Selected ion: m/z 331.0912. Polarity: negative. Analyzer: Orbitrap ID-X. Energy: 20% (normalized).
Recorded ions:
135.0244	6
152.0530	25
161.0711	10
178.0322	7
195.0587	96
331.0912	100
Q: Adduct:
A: [M-H]-
Q: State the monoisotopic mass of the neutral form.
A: 332.0995
Q: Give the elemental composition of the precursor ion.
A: C17H16FN2O2S-
Q: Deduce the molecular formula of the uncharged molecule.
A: C17H17FN2O2S
Q: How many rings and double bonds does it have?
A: 10
Q: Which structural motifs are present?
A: amide; benzene ring; thiophene; aryl fluoride
Q: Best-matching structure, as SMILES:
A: N(C(=O)Cc1ccc(F)cc1)c1sc2c(c1C(N)=O)CCCC2
